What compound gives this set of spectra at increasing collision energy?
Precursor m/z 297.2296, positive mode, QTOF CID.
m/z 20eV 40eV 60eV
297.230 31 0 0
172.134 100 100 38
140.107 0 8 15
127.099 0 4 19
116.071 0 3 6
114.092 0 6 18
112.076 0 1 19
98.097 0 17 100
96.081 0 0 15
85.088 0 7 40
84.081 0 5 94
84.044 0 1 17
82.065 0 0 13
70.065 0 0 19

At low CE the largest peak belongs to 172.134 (C9H18NO2+); by high CE, 98.097 (C6H12N+) is largest.
adduct	[M+H]+
fragments	172.134 C9H18NO2+, 140.107 C8H14NO+, 114.092 C6H12NO+, 112.076 C6H10NO+, 98.097 C6H12N+, 96.081 C6H10N+, 85.088 C5H11N+, 84.081 C5H10N+
formula	C15H28N4O2
smiles	C1C(COC)OC(C)(C)CN1Cc1nnc(C)n1CCC
